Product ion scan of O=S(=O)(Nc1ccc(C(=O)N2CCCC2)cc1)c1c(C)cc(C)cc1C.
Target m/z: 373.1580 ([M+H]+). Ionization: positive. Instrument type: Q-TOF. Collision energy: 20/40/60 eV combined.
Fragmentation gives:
> 30 % at m/z 119.037 [C7H5NO+]; 190.111 [C11H14N2O+]; 373.159 [C20H25N2O3S+].
5–30 % at m/z 91.042 [C6H5N+]; 119.086 [C9H11+]; 120.045 [C7H6NO+]; 302.085 [C16H16NO3S+].
≤ 5 % at m/z 70.065 [C4H8N+]; 92.026; 98.060 [C5H8NO+]; 161.108 [C10H13N2+].
Ion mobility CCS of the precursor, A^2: 196.8
